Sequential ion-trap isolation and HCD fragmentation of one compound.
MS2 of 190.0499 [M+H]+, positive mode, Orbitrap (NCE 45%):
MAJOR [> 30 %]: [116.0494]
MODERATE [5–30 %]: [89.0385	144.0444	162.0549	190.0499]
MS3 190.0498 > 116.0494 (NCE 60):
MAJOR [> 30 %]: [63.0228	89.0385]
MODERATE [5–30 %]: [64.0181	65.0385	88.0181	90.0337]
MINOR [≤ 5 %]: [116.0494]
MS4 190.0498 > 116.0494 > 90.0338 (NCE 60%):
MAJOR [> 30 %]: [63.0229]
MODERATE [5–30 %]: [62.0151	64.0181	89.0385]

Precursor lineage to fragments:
C10H8NO3+ -(C2H2O3)-> C8H6N+ -(C2H2)-> C6H4N+
Q: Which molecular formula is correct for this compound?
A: C10H7NO3
Q: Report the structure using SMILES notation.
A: C(=O)(O)c1coc(-c2ccccc2)n1
